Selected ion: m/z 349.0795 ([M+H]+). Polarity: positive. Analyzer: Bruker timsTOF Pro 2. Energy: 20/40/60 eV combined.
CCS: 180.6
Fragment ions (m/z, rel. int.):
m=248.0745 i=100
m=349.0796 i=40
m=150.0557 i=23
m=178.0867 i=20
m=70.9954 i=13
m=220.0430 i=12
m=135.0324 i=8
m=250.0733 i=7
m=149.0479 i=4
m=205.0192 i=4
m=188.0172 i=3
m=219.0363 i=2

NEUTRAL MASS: 348.0715
PRECURSOR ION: C15H17N4O2S2+
FRAGMENTS: 248.0745 C13H14NO2S+; 220.0430 C11H10NO2S+; 188.0172 C10H6NOS+
FORMULA: C15H16N4O2S2
RDBE: 10
SMILES: CCOc1ccc(-c2nc(CSc3nnc[nH]3)cs2)cc1OC
NAME: 3-({[2-(4-ethoxy-3-methoxyphenyl)-1,3-thiazol-4-yl]methyl}sulfanyl)-4H-1,2,4-triazole
